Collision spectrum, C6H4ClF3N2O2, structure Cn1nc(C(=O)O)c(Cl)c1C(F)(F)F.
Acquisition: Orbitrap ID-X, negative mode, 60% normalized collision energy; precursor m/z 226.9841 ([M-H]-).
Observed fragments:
mz,intensity,formula
50.0032,15,
52.0188,9,
68.9952,100,CF3-
72.9719,8,
87.9954,6,
92.9951,10,
99.9999,7,
